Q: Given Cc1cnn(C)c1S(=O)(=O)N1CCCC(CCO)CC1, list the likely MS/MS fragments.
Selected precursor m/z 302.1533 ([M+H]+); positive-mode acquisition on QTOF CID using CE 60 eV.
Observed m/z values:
m/z,Abundance
97.077,100
95.061,63
111.056,43
81.046,40
82.066,38
110.097,37
96.082,37
79.054,24
98.097,24
83.061,22
77.039,22
108.081,16
